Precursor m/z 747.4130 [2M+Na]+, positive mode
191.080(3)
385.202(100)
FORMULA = C19H27FN4O2
INSTRUMENT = Bruker timsTOF Pro 2
COLLISION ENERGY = 40 eV
CCS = 268.9
